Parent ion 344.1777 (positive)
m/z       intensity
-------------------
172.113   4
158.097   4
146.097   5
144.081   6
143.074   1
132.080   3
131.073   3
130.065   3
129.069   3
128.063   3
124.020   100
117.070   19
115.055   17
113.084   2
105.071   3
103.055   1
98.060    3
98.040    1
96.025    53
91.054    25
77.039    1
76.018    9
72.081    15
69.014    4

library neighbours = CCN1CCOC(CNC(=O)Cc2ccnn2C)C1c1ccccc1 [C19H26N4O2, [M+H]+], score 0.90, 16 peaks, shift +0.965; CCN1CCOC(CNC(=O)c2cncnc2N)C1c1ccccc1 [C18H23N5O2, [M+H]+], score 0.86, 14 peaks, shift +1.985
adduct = [M+H]+
formula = C19H22FN3O2
precursor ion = C19H23FN3O2+
diagnostic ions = 91.054 = benzyl/tropylium
smiles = N(CC1OCCN(CC)C1c1ccccc1)C(=O)c1ccncc1F
instrument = Bruker timsTOF Pro 2
collision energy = 60 eV
ccs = 181.8
